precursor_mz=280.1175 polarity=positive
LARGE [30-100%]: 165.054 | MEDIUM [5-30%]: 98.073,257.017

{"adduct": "[M+H]+", "formula": "C14H17NO5", "fragments": "165.054 C9H9O3+", "smiles": "COc1ccc(C(=O)N(CC(=O)O)C2CC2)c(OC)c1", "instrument": "Bruker timsTOF Pro 2", "collision_energy": "stepped 20/40/60 eV", "ccs": "226.2"}
